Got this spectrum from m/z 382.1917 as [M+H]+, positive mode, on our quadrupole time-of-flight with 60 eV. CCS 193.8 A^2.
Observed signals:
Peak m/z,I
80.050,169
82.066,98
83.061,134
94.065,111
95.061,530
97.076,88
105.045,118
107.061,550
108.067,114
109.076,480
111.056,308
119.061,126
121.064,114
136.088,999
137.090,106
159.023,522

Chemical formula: C17H27N5O3S. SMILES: Cc1nn(CC(C)C)c(C)c1S(=O)(=O)N1CCOC(c2cnn(C)c2)C1.
